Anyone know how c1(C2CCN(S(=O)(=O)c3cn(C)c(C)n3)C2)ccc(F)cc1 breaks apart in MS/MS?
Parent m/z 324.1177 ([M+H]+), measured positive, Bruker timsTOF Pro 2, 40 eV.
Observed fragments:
1) m/z = 95.0611 | relInt = 22
2) m/z = 109.0454 | relInt = 24
3) m/z = 115.0331 | relInt = 6
4) m/z = 147.0609 | relInt = 11
5) m/z = 149.0766 | relInt = 21
6) m/z = 159.0229 | relInt = 100
7) m/z = 164.0876 | relInt = 18
8) m/z = 177.0336 | relInt = 6
